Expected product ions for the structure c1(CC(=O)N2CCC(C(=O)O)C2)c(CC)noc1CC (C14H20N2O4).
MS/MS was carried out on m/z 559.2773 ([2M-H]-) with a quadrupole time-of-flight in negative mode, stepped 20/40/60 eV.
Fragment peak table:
strong (>30%): 114.0555 [C5H8NO2-] 279.1361 [C14H19N2O4-]
weak (<5%): 235.1451 [C13H19N2O2-]
